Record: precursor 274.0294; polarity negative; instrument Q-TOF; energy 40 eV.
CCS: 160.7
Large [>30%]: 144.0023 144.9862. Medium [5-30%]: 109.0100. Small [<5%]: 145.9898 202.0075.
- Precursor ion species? [M-H]-
- what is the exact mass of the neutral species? 275.0361
- Which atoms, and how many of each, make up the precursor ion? C11H10ClFNO4-
- Identify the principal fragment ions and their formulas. 202.0075 C8H6ClFNO2-, 144.9862 C6H3ClFO-, 109.0100 C6H2FO-
- Assign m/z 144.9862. C6H3ClFO-
- What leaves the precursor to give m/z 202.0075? C3H4O2
- So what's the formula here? C11H11ClFNO4
- rdbe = 6
- Substructures: carboxylic acid; amide; benzene ring; aryl fluoride; aryl chloride
- Which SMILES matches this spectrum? Clc1cc(OCC(=O)NCCC(=O)O)ccc1F
- Proposed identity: 3-[2-(3-chloro-4-fluorophenoxy)acetamido]propanoic acid
